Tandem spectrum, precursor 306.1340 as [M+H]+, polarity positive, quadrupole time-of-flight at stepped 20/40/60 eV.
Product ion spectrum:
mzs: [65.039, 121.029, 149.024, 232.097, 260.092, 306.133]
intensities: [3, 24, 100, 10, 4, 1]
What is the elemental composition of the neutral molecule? C16H19NO5. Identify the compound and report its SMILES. c12cc(C(=O)NC3(C(=O)OCC)CCCC3)ccc1OCO2.
